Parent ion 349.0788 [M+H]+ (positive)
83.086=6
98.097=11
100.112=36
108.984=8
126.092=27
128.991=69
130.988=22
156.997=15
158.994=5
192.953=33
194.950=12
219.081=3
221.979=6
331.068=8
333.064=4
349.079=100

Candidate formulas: C14H18ClFN2O3S (+1.3 ppm), C20H10F2N2O2 (+1.4 ppm), C17H11F3N2O3 (-1.9 ppm), C9H13ClF4N6O2 (-2.7 ppm); 118 CHNOPSFCl formulas within 10 ppm. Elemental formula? C14H18ClFN2O3S. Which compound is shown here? N-[2-(azepan-1-yl)-2-oxoethyl]-3-chloro-4-fluorobenzene-1-sulfonamide. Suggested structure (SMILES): O=C(CNS(=O)(=O)c1ccc(F)c(Cl)c1)N1CCCCCC1. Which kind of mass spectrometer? Bruker timsTOF Pro 2. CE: 20/40/60 eV combined. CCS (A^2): 178.1.
